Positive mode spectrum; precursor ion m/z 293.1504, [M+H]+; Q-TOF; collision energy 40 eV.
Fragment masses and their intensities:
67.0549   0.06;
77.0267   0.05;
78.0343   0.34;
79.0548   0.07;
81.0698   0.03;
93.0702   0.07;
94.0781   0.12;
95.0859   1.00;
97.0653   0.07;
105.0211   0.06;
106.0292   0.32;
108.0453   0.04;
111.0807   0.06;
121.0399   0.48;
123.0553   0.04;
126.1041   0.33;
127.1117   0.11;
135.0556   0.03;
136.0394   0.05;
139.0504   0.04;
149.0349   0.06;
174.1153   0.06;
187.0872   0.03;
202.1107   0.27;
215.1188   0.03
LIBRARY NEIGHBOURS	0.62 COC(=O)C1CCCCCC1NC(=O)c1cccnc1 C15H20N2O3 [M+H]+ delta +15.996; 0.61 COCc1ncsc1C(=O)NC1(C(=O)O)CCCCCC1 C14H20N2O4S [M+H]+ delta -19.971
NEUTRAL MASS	292.1423
FORMULA	C15H20N2O4
PRECURSOR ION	C15H21N2O4+
SMILES	COCC1(NC(=O)c2ccnc(C(=O)O)c2)CCCCC1
